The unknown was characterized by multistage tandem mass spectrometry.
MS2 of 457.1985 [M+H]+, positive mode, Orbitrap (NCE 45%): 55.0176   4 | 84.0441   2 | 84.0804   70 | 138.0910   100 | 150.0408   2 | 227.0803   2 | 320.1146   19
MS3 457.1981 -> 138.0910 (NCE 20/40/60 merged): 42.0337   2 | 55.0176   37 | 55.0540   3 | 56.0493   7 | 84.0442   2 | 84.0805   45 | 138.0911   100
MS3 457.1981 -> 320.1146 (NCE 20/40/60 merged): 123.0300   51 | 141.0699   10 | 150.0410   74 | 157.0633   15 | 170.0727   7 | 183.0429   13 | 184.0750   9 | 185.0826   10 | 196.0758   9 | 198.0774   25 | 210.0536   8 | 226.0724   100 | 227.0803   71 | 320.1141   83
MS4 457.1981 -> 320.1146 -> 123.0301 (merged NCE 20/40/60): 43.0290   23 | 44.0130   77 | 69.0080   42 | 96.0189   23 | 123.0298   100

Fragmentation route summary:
C25H25N6O3+ -(C17H13N5O2)-> C8H12NO+
C25H25N6O3+ -(C8H11NO)-> C17H14N5O2+
Question: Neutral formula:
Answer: C25H24N6O3
Question: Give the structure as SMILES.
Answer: C=CC(=O)N1CCCC(n2c(=O)n(-c3ccc(Oc4ccccc4)cc3)c3c(N)ncnc32)C1
